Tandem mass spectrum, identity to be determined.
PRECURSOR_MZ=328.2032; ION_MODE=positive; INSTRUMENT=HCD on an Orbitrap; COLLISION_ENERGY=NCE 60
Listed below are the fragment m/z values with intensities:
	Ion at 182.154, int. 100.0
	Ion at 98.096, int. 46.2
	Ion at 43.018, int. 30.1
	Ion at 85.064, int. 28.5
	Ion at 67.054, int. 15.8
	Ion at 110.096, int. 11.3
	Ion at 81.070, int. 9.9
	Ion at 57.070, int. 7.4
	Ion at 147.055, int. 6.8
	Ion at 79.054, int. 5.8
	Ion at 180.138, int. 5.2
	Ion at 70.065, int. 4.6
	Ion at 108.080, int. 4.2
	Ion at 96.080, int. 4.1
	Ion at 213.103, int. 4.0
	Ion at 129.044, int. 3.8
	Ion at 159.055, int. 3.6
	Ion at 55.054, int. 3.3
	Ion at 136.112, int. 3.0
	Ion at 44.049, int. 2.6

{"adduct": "[M+H]+", "formula": "C19H25N3O2", "smiles": "c1ccc2c(=O)n(CC3CCN(CC4CCCO4)CC3)cnc2c1"}
